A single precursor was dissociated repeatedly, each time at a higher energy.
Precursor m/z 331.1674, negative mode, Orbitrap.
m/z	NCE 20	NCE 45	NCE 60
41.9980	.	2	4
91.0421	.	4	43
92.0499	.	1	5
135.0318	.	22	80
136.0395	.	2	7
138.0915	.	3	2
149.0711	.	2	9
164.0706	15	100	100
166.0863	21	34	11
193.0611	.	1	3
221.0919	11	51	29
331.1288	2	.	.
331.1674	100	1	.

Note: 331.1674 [C18H23N2O4-] is the top peak at low CE, replaced by 164.0706 [C9H10NO2-] once the energy is high.
Adduct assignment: [M-H]-. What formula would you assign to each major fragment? 221.0919 C11H13N2O3-, 166.0863 C9H12NO2-, 164.0706 C9H10NO2-, 135.0318 C7H5NO2-, 91.0421 C6H5N-. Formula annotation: C18H24N2O4. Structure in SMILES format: C(=O)(NCC(=O)Nc1cccc(C(=O)OCC)c1)C1CCCCC1.
